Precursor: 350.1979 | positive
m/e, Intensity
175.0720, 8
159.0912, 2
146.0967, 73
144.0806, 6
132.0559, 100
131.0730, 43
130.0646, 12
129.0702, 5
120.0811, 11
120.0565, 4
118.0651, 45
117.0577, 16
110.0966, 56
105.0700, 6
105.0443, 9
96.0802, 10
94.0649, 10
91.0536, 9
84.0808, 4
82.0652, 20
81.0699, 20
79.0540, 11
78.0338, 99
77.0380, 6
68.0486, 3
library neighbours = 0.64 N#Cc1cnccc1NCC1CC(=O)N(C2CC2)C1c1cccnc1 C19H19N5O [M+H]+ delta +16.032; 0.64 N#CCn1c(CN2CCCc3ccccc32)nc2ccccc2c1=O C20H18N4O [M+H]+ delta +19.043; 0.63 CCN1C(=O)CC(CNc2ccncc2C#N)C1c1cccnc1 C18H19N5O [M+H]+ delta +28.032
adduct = [M+H]+
formula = C20H23N5O
rdbe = 12
smiles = CC(c1nc(-c2cccnc2)no1)N1CCC(Nc2ccccc2)CC1
instrument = Bruker timsTOF Pro 2
collision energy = 60 eV
ccs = 182.2
